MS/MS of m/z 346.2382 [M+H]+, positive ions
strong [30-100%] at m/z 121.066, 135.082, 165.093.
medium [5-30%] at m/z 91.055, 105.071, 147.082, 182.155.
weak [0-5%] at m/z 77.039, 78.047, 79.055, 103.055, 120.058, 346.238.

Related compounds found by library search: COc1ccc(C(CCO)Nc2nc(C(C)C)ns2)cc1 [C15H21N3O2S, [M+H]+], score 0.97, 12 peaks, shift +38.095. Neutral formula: C21H31NO3. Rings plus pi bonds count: 7. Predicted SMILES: COc1ccc(C(CCO)NC(=O)C2CCCC3CCCCC32)cc1. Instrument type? Bruker timsTOF Pro 2. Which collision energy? 20/40/60 eV combined. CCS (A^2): 188.6.
